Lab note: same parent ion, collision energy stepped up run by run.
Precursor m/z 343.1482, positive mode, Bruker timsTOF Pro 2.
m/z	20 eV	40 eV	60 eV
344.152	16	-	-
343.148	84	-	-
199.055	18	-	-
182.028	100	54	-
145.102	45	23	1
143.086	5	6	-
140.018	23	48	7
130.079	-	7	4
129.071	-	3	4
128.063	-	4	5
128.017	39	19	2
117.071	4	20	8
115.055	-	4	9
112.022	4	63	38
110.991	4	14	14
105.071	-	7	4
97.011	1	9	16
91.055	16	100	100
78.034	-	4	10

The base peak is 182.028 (C8H8NO2S+) when the collision energy is low and 91.055 (C7H7+) when it is high.
Question: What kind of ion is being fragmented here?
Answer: [M+H]+
Question: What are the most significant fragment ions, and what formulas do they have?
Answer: 182.028 C8H8NO2S+, 145.102 C11H13+, 140.018 C6H6NOS+, 128.017 C5H6NOS+, 117.071 C9H9+, 112.022 C5H6NS+, 110.991 C5H3OS+, 97.011 C5H5S+
Question: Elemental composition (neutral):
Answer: C19H22N2O2S
Question: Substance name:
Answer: N-(1-cyclopropyl-2-phenylethyl)-5-(acetamidomethyl)thiophene-2-carboxamide
Question: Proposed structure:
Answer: c1ccccc1CC(NC(=O)c1ccc(CNC(C)=O)s1)C1CC1
